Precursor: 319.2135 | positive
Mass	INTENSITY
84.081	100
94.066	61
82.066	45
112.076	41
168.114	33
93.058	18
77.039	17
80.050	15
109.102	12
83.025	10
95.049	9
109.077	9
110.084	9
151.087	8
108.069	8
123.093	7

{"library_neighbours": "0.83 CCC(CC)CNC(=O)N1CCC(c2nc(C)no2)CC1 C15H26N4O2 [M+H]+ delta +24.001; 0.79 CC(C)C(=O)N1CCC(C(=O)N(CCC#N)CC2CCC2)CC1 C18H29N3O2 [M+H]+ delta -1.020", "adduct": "[M+H]+", "candidate_formulas": "C10H26N10S (-0.1 ppm), C14H27FN4O3 (-1.6 ppm), C17H26N4O2 (+2.0 ppm); 13 CHNOPSFCl formulas within 10 ppm", "formula": "C17H26N4O2", "fragments": "94.066 C6H8N+; 84.081 C5H10N+; 82.066 C5H8N+", "smiles": "Cc1noc(C2CCN(C(=O)NCC34CCC(CC3)C4)CC2)n1", "name": "N-({bicyclo[2.2.1]heptan-1-yl}methyl)-4-(3-methyl-1,2,4-oxadiazol-5-yl)piperidine-1-carboxamide", "instrument": "Bruker timsTOF Pro 2", "collision_energy": "60 eV", "ccs": "178.7"}
